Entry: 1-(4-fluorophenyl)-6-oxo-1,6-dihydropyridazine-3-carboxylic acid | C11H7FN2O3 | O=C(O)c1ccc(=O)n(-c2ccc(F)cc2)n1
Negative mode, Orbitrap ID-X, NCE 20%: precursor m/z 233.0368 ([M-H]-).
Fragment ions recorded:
strong (> 30 %): 189.047 [C10H6FN2O-] | medium (5–30 %): 52.019, 110.041, 136.020 | weak (≤ 5 %): 162.036
